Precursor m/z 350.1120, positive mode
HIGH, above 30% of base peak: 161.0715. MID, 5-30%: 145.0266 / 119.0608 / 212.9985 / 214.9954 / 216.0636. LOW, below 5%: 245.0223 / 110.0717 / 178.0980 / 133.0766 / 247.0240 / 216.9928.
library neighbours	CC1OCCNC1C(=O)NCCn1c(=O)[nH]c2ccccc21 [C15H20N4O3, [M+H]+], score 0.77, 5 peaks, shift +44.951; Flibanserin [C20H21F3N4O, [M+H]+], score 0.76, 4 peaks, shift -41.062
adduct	[M+H]+
formula	C17H14F3N3O2
smiles	O=C(Cc1cc(F)c(F)cc1F)NCCn1c(=O)[nH]c2ccccc21
instrument	Bruker timsTOF Pro 2
collision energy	40 eV
ccs	178.5
